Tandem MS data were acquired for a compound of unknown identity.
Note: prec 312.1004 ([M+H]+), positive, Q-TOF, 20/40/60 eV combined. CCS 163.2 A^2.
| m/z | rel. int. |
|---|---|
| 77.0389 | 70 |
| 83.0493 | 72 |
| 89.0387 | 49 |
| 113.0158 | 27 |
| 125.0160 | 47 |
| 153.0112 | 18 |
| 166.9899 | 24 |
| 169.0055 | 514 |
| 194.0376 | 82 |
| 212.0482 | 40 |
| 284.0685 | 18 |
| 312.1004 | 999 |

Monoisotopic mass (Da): 311.0924
Assign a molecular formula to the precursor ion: C15H19ClNO4+
Which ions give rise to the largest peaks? 194.0376 C10H9ClNO+, 169.0055 C8H6ClO2+, 83.0493 C5H7O+
What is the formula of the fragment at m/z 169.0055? C8H6ClO2+
Precursor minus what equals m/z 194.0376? C5H10O3
Which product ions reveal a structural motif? 125.0160 = chlorobenzyl, 77.0389 = phenyl
What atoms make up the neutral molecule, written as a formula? C15H18ClNO4
Note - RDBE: 7
What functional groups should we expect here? carboxylic acid, tertiary amine, benzene ring, morpholine, aryl chloride
Proposed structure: O=C(O)c1cccc(Cl)c1CN1CCOCC12CCOC2
